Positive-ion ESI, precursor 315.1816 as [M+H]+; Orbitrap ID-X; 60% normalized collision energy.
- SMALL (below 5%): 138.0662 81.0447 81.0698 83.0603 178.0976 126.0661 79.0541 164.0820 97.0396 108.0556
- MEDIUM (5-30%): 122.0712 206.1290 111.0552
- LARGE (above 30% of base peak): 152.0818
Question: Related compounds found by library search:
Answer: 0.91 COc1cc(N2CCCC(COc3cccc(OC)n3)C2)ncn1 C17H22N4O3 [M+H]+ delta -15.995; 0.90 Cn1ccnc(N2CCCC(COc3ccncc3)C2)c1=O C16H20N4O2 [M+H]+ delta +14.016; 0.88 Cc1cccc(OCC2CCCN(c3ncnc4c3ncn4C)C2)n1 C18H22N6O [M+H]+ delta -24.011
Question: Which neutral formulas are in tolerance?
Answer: C17H22N4O2 (+0.2 ppm), C8H24FN8O2P (-0.2 ppm), C12H23ClN8 (+2.9 ppm), C11H28Cl2N6 (-2.9 ppm), C16H26O6 (+4.4 ppm); 14 CHNOPSFCl formulas within 5 ppm
Question: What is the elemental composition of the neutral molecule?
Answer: C17H22N4O2
Question: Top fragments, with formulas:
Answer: 206.1290 C11H16N3O+, 152.0818 C7H10N3O+, 122.0712 C6H8N3+
Question: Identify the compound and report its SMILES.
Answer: COc1nccnc1N1CCCC(COc2ccnc(C)c2)C1
